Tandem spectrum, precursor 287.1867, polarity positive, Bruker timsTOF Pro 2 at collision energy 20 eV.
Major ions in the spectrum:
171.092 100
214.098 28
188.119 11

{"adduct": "[M+H]+", "formula": "C16H22N4O", "smiles": "CC(C)CNC(=O)NC(c1ccccc1)c1nccn1C"}
